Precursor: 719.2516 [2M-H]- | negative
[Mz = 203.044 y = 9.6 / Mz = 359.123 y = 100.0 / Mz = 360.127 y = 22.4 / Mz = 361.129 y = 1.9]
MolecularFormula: C16H19F3N2O4
Name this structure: 3-{[2-methyl-6-(trifluoromethyl)pyridin-3-yl]formamido}-2-(oxan-4-yl)propanoic acid
Q: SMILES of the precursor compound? Cc1nc(C(F)(F)F)ccc1C(=O)NCC(C(=O)O)C1CCOCC1
Instrument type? Bruker timsTOF Pro 2
Collision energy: 40 eV
CCS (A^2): 253.5
